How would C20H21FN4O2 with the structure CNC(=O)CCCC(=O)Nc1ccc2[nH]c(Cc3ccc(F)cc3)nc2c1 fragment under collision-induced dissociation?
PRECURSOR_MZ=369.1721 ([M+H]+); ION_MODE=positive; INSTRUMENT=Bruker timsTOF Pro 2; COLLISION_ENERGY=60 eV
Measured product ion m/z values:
peak	m/z (Th)	I(rel) [%]	Ion
1	100.0762	44	C5H10NO+
2	109.0455	99	C7H6F+
3	119.0611	6
4	133.0638	14
5	145.0644	6
6	146.0723	67
7	213.0831	20
8	224.0752	5	C14H9FN2+
9	225.0832	11	C14H10FN2+
10	240.0939	100	C14H11FN3+
11	242.1097	40	C14H13FN3+
12	282.1039	8	C16H13FN3O+
Ion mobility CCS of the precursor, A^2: 199.8
